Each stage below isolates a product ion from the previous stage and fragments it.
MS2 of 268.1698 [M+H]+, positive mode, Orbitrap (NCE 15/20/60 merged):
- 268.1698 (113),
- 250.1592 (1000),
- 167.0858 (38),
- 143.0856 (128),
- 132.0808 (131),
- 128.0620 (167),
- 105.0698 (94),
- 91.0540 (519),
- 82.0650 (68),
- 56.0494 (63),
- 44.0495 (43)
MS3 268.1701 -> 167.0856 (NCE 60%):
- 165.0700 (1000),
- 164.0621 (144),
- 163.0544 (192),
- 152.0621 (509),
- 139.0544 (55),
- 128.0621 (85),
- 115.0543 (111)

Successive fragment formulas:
C18H22NO+ -(C5H11NO)-> C13H11+
{"formula": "C18H21NO", "smiles": "OC(c1ccccc1)(c1ccccc1)C1CCNCC1", "name": "Azacyclonol"}
